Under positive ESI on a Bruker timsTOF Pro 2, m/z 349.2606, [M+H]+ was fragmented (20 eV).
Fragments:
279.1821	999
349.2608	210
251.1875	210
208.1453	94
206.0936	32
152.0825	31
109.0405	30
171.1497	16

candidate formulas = C19H32N4O2 (+2.3 ppm), C14H33ClN8 (+4.7 ppm), C17H31F3N4 (+9.3 ppm); 13 CHNOPSFCl formulas within 10 ppm
formula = C19H32N4O2
groups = amide, lactam, piperazine, pyrazole
smiles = N1(CC(C)C)CCN(C(=O)c2cc(C)nn2C(CC)CC)C(C)C1=O
